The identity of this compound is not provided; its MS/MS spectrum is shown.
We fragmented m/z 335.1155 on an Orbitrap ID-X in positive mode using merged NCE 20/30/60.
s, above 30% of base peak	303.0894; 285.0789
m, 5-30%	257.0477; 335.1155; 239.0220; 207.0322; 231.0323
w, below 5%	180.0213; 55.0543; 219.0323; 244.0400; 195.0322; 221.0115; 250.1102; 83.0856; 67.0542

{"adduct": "[M+H]+", "neutral_mass": "334.1084", "neutral_losses": "CH4O (methanol) to 303.0894", "formula": "C17H19ClN2O3", "smiles": "COC(=O)c1c(NC2CCCCC2)c2cccc(Cl)c2[nH]c1=O", "name": "METHYL 8-CHLORO-4-(CYCLOHEXYLAMINO)-2-OXO-1,2-DIHYDROQUINOLINE-3-CARBOXYLATE"}
